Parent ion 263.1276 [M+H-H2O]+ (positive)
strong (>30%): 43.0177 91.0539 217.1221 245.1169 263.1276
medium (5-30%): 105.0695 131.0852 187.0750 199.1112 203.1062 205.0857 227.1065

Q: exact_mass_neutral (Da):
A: 280.1311
Q: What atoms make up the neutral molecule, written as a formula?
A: C15H20O5
Q: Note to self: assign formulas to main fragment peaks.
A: 245.1169 C15H17O3+; 217.1221 C14H17O2+; 43.0177 C2H3O+
Q: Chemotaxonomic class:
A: Lipids and lipid-like molecules > Prenol lipids
Q: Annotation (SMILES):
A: C=C1C(=O)OC2OC3(C)CCC4C(C)CCC1C24OO3
Q: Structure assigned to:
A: Artemisitene
Q: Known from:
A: Artemisia carvifolia, Artemisia apiacea, Artemisia annua
Q: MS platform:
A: Orbitrap ID-X
Q: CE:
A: merged NCE 15/20/60
